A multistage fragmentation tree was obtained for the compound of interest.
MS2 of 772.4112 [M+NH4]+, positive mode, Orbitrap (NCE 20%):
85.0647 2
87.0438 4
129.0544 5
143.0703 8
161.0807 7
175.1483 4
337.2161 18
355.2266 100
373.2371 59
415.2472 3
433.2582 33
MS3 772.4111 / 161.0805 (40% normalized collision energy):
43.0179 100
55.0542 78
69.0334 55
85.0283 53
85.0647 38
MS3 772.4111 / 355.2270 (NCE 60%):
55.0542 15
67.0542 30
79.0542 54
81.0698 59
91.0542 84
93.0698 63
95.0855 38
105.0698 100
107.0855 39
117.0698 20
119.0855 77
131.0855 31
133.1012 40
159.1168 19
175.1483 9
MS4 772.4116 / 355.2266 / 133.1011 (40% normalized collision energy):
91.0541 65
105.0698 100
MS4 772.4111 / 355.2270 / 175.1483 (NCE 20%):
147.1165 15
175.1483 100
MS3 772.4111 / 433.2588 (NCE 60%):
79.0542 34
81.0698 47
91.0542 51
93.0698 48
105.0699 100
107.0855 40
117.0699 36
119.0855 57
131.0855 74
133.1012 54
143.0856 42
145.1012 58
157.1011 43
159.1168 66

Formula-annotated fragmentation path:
C38H62NO15+, minus C31H49NO11 gives C7H13O4+
C38H62NO15+, minus C15H31NO12 gives C23H31O3+, minus C13H18O3 gives C10H13+
C38H62NO15+, minus C15H31NO12 gives C23H31O3+, minus C10H12O3 gives C13H19+
C38H62NO15+, minus C13H25NO9 gives C25H37O6+
formula: C38H58O15
smiles: COC1C(O)C(C)OC(OC2C(CO)OC(OC3CC4CCC5C(CCC6(C)C(C7=CC(=O)OC7)CCC56O)C4(C)C(OC(C)=O)C3)C(O)C2O)C1O
